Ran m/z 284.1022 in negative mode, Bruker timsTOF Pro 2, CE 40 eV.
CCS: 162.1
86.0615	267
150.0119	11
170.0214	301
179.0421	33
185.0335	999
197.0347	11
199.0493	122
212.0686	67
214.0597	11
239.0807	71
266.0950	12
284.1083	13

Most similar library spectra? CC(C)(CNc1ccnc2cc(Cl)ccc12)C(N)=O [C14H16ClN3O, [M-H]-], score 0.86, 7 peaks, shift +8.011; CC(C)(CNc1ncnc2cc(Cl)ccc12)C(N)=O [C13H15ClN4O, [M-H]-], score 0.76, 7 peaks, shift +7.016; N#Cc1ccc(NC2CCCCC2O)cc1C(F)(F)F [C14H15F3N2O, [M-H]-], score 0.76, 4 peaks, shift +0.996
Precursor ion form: [M-H]-
State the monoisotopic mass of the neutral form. 285.1089
Write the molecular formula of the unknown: C13H14F3N3O
Main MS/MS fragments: 239.0807 C12H10F3N2-, 199.0493 C9H6F3N2-, 185.0335 C8H4F3N2-, 170.0214 C8H3F3N-, 86.0615 C4H8NO-
What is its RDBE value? 7
functional_groups: amide, aniline nitrogen, nitrile, benzene ring, trifluoromethyl
Top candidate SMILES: CC(C)(CNc1ccc(C#N)c(C(F)(F)F)c1)C(N)=O
Compound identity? 3-{[4-cyano-3-(trifluoromethyl)phenyl]amino}-2,2-dimethylpropanamide
